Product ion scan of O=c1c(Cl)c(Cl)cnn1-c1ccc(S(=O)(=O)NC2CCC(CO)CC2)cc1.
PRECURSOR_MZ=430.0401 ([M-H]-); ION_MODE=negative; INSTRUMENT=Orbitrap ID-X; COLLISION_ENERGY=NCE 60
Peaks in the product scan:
```text
50.003=94
63.962=100
64.970=29
70.946=8
92.050=3
126.092=9
128.107=3
133.040=7
133.064=6
134.072=4
140.037=3
148.943=15
162.946=4
181.991=8
197.002=5
201.993=7
203.001=10
224.119=3
266.129=4
309.091=3
```
